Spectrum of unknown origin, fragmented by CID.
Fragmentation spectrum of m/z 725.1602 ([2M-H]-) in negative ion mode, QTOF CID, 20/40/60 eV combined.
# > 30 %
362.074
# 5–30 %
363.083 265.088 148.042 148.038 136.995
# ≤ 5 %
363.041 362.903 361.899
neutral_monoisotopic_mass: 363.0831
Ion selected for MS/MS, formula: C34H23F6N6O6-
From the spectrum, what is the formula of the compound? C17H12F3N3O3
Double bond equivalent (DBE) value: 12
Identify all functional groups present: amide; phenol; benzene ring; trifluoromethyl
Best-matching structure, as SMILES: Cc1ccc(O)c(NC(=O)c2ccc(-c3noc(C(F)(F)F)n3)cc2)c1
